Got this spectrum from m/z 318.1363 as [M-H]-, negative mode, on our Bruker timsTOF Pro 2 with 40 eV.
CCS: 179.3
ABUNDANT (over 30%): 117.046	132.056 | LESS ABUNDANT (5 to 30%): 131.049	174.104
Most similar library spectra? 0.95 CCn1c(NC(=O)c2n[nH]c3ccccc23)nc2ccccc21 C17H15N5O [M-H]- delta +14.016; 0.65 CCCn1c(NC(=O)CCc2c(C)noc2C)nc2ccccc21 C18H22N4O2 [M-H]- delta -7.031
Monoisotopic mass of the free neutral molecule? 319.1433
Possible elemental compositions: C18H17N5O (+0.8 ppm), C15H26FNOS2 (-1.3 ppm), C8H23FN5O5P (+4.7 ppm); 34 CHNOPSFCl formulas within 10 ppm
Formula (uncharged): C18H17N5O
Give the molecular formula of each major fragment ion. 174.104 C10H12N3-, 132.056 C7H6N3-, 117.046 C7H5N2-
Can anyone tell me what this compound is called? N-(1-propyl-1H-1,3-benzodiazol-2-yl)-1H-indazole-3-carboxamide
Any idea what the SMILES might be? CCCn1c(NC(=O)c2n[nH]c3ccccc23)nc2ccccc21
